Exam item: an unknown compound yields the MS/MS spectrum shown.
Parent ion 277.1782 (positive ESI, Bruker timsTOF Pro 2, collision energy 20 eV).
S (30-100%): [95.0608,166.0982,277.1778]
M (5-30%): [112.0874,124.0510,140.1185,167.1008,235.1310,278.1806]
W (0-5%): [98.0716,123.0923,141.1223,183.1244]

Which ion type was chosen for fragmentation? [M+H]+. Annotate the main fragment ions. 166.0982 C8H12N3O+; 140.1185 C7H14N3+; 124.0510 C5H6N3O+; 112.0874 C5H10N3+; 95.0608 C5H7N2+. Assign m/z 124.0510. C5H6N3O+. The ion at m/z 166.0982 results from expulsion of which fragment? C5H9N3. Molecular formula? C13H20N6O. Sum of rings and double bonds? 7. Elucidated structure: CC(C)c1nn(C)cc1NC(=O)NCCc1cn[nH]c1.
